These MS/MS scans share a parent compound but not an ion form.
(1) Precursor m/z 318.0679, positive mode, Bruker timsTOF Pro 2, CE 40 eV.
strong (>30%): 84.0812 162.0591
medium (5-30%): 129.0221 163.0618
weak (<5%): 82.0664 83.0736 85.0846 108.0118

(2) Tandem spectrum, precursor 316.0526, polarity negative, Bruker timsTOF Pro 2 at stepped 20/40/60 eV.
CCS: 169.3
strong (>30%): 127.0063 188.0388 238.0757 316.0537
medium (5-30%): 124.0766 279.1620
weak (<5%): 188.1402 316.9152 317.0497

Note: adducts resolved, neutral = 317.0606 from 318.0679 as [M+H]+; 317.0599 from 316.0526 as [M-H]-.
FORMULA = C12H16ClN3O3S
FRAGMENTS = from the [M+H]+ precursor, 162.0591 C6H12NO2S+; 129.0221 C5H6ClN2+; 84.0812 C5H10N+; 83.0736 C5H9N+
SMILES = CS(=O)(=O)N1CCCCC1C(=O)Nc1ccc(Cl)cn1
